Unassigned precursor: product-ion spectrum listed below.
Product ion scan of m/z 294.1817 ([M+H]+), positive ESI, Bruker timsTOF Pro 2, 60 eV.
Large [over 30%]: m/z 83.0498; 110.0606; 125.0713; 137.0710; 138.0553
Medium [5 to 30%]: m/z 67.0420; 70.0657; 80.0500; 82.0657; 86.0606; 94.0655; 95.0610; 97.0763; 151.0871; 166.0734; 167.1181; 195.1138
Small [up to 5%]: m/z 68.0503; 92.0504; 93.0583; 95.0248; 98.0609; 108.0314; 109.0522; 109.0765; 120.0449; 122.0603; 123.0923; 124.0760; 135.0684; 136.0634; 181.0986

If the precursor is [M+H]+, then M = 294.1817 - 1.0073 = 293.1744 Da.
Accurate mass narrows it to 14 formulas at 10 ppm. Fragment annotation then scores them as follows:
C8H23N9OS -0.7 ppm, 83%
C15H23N3O3 +1.6 ppm, 100%
C9H24N7O2P +5.2 ppm, 68%
C8H20FN9O2 +6.9 ppm, 72%
C13H22F3N3O +10.0 ppm, 65%
Best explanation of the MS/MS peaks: C15H23N3O3 (+1.6 ppm, RDBE 6).
The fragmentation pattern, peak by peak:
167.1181 C9H15N2O+, loss of C6H9NO2
151.0871 C8H11N2O+, loss of C7H13NO2
138.0553 C7H8NO2+, loss of C8H16N2O
137.0710 C7H9N2O+, loss of C8H15NO2
125.0713 C6H9N2O+, loss of C9H15NO2
110.0606 C6H8NO+, loss of C9H16N2O2
83.0498 C5H7O+, loss of C10H17N3O2
82.0657 C5H8N+, loss of C10H16N2O3
80.0500 C5H6N+, loss of C10H18N2O3
Substructure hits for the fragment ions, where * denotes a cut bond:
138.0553 *C(=O)c1coc(CCC)n1
137.0710 *N1CCN(*)C2(CCOC2)C1
110.0606 *c1coc(CCC)n1
83.0498 *CC1(*)CCOC1
Confirmed: CCCc1nc(C(=O)N2CCN(C)C3(CCOC3)C2)co1 (C15H23N3O3).
Alternative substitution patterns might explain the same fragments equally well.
